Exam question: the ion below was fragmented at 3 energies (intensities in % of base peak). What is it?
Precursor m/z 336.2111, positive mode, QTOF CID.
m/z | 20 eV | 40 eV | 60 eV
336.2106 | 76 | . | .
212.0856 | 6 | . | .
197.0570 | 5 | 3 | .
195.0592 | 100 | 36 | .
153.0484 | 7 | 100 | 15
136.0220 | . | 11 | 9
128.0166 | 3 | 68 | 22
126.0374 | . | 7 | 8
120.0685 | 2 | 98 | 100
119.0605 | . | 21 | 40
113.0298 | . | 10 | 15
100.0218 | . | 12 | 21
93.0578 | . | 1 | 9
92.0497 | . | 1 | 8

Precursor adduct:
[M+H]+
Assign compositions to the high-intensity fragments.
195.0592 C9H11N2OS+, 153.0484 C7H9N2S+, 136.0220 C7H6NS+, 100.0218 C4H6NS+
Molecular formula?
C18H29N3OS
Structure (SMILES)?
CC(=O)N(c1nc(CNC(C)CC2CCCCC2)cs1)C1CC1
